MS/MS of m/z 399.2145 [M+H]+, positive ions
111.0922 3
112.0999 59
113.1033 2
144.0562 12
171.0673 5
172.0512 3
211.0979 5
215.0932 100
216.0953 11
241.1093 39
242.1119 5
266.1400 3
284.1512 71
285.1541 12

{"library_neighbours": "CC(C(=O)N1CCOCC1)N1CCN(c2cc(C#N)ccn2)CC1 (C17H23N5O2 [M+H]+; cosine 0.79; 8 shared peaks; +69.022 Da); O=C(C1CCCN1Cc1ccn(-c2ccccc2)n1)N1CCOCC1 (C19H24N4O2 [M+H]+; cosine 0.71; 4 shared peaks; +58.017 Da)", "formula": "C20H26N6O3", "smiles": "CC(C(=O)N1CCOCC1)N1CCN(C(=O)c2cc(-n3ccnc3)ccn2)CC1", "name": "2-{4-[4-(1H-imidazol-1-yl)pyridine-2-carbonyl]piperazin-1-yl}-1-(morpholin-4-yl)propan-1-one", "instrument": "Bruker timsTOF Pro 2", "collision_energy": "40 eV", "ccs": "207.0"}
